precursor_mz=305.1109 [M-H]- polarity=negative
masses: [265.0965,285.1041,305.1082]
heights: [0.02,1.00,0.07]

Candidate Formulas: C16H16F2N2O2 (+0.6 ppm), C10H18N4O7 (+2.0 ppm), C10H22Cl2F2N4 (-2.6 ppm), C9H19N6O4P (-7.7 ppm); 41 CHNOPSFCl formulas within 10 ppm
Formula: C16H16F2N2O2
Smiles: CC1CCC(F)(F)CN1C(=O)c1cc2ccccc2c(=O)[nH]1
Name: 3-(5,5-difluoro-2-methylpiperidine-1-carbonyl)-1,2-dihydroisoquinolin-1-one
Instrument: Bruker timsTOF Pro 2
Collision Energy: 20 eV
Ccs: 246.0
